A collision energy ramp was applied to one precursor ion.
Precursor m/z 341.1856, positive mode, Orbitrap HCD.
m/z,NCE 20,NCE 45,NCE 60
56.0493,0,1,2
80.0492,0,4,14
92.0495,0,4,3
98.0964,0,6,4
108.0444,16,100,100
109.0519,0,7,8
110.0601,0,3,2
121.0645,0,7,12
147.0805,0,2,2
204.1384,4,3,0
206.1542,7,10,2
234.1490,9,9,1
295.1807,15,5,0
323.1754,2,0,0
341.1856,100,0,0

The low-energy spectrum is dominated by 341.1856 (C20H25N2O3+), the high-energy spectrum by 108.0444 (C6H6NO+).
Q: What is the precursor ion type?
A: [M+H]+
Q: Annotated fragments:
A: 295.1807 C19H23N2O+; 206.1542 C13H20NO+; 121.0645 C8H9O+; 108.0444 C6H6NO+; 80.0492 C5H6N+
Q: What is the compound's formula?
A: C20H24N2O3
Q: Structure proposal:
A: COc1ccc(CC2CCN(C(=O)C(O)c3cccnc3)CC2)cc1
